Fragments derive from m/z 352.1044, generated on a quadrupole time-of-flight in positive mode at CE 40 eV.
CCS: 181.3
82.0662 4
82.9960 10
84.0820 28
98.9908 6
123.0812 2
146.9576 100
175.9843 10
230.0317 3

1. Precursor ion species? [M+H]+
2. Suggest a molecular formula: C17H21NO3S2
3. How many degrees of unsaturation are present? 8
4. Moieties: sulfonamide; benzene ring; piperidine; thiophene
5. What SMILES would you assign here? Cc1ccc(C)c(OC2CCN(S(=O)(=O)c3ccsc3)CC2)c1
6. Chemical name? 4-(2,5-dimethylphenoxy)-1-(thiophene-3-sulfonyl)piperidine
